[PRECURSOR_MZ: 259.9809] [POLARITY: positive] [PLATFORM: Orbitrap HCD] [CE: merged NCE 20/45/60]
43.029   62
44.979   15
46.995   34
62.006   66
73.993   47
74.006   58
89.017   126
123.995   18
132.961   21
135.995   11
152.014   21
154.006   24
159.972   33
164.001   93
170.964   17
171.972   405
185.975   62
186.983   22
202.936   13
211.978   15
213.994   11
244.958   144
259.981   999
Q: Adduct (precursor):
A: [M+H]+
Q: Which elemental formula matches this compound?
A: C9H7Cl2N3S
Q: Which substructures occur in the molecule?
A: thioether; benzene ring; aryl chloride
Q: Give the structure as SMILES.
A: CSc1n[nH]c(-c2ccc(Cl)cc2Cl)n1
